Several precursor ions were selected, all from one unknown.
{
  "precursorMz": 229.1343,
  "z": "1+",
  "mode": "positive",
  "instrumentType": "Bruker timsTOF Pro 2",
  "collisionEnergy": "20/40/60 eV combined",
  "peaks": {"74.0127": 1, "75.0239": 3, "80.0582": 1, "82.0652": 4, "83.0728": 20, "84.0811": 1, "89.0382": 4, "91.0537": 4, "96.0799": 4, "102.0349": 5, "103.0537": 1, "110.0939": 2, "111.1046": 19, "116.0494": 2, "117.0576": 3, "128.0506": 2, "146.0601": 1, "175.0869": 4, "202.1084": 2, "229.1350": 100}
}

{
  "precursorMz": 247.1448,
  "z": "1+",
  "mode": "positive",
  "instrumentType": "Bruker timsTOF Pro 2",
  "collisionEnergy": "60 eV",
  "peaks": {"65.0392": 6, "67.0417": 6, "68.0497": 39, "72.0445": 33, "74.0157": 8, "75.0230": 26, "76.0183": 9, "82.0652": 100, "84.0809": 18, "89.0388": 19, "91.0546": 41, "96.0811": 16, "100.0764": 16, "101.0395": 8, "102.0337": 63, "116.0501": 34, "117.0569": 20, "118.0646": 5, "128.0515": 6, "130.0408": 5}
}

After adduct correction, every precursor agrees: 246.1376 from 229.1343 as [M+H-H2O]+; 246.1375 from 247.1448 as [M+H]+.
Best-fit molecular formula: C14H18N2O2. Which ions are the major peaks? from the [M+H-H2O]+ precursor, 111.1046 C7H13N+; 102.0349 C7H4N+; 96.0799 C6H10N+; 83.0728 C5H9N+; 82.0652 C5H8N+. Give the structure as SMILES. N#Cc1cccc(OCCN2CCC(O)CC2)c1.
